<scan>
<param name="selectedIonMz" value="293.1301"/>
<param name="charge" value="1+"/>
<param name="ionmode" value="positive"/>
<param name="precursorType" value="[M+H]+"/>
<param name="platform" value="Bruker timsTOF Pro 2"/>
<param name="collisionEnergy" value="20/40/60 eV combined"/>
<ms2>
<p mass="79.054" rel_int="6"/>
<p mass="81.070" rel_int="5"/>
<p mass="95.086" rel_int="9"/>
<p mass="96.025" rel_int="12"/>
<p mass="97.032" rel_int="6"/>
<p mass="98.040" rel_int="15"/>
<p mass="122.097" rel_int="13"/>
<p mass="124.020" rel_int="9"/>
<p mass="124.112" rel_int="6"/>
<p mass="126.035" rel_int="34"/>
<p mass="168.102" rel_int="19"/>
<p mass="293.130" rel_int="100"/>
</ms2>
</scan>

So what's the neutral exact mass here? 292.1223. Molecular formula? C15H17FN2O3. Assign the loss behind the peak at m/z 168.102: C6H4FNO. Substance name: 1-(5-fluoropyridine-3-carbonyl)-octahydro-1H-indole-2-carboxylic acid. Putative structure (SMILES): O=C(O)C1CC2CCCCC2N1C(=O)c1cncc(F)c1.
